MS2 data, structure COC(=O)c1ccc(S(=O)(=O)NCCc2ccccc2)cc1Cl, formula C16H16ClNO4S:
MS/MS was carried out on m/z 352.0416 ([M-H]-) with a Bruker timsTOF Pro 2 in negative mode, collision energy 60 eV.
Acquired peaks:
- SMALL PEAKS [up to 5%]: 118.0669 [C8H8N-] 91.0558 [C7H7-]
- MID-SIZE PEAKS [5 to 30%]: 149.0252 148.0402 141.0115 [C7H6ClO-] 125.9881 125.0030 105.0348 [C7H5O-] 89.0276
- BIG PEAKS [over 30%]: 185.0021 111.0012 [C6H4Cl-]
